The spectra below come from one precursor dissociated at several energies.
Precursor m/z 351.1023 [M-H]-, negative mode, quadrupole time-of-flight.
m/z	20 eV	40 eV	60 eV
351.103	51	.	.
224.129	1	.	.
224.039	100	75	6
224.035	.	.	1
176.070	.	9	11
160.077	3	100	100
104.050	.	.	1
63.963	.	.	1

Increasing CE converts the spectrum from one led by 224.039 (C10H10NO3S-) to one led by 160.077 (C10H10NO-).
fragments	224.039 C10H10NO3S-, 160.077 C10H10NO-
formula	C16H20N2O5S
smiles	CC1CCC(C(=O)O)N1S(=O)(=O)c1ccc(N2CCCC2=O)cc1
